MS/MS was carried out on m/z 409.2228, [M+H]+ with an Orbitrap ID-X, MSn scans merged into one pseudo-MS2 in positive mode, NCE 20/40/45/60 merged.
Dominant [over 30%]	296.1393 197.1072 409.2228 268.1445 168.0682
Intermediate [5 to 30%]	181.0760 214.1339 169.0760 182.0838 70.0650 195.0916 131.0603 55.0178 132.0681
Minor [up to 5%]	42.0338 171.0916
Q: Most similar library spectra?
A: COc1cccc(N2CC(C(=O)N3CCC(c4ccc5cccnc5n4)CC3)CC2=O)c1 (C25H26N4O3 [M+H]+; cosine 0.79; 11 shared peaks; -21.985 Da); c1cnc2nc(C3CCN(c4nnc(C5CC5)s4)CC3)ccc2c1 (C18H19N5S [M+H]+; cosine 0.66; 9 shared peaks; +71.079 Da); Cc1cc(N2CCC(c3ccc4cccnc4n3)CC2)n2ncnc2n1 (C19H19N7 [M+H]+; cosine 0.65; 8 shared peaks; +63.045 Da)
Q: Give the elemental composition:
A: C23H28N4O3
Q: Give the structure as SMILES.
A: O=C(C1CC(=O)N(C2CCOCC2)C1)N1CCC(c2ccc3cccnc3n2)CC1
